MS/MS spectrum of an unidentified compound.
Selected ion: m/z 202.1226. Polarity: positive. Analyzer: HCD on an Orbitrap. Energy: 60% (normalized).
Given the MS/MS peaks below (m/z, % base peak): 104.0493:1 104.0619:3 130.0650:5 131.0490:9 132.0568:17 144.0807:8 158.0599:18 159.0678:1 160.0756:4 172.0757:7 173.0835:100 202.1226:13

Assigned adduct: [M+H]+. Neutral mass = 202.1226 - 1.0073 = 201.1153 Da.
There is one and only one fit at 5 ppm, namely C13H15NO (error -0.2 ppm, RDBE 7).
Here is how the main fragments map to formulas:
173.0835 C11H11NO+, loss of C2H5
172.0757 C11H10NO+, loss of C2H6
160.0756 C10H10NO+, loss of propene (C3H6)
158.0599 C10H8NO+, loss of C3H8
144.0807 C10H10N+, loss of C3H6O
130.0650 C9H8N+, loss of C4H8O
Q: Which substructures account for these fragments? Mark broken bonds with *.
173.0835 *Cc1cc(=O)c2ccccc2n1C
172.0757 *Cc1cc(=O)c2ccccc2n1C
160.0756 *c1cc(=O)c2ccccc2n1C
158.0599 *c1cc(=O)c2ccccc2n1C
It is Leptomerine, C13H15NO; SMILES string c1cccc2c(=O)cc(CCC)n(C)c12.
Other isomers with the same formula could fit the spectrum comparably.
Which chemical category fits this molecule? Organoheterocyclic compounds > Quinolines and derivatives
Producer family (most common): Rutaceae
